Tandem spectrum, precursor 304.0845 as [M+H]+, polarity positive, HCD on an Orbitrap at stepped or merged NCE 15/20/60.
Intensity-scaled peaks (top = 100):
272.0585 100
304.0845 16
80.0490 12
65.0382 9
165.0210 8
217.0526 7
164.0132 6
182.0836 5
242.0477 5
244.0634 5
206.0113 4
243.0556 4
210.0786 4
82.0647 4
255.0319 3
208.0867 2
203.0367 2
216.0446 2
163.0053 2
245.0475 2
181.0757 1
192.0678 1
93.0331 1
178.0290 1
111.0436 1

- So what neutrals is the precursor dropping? CH4O (methanol) to 272.0585
- What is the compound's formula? C15H14ClN3O2
- Structure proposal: COC(CNc1ncnc2ccc(Cl)cc12)c1ccco1
